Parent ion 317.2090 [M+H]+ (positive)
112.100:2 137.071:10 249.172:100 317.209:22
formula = C16H24N6O
smiles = CCCn1cc(C(=O)N2CCN(CC)C(c3ncc[nH]3)C2)cn1
instrument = Bruker timsTOF Pro 2
collision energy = 20 eV
ccs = 178.4
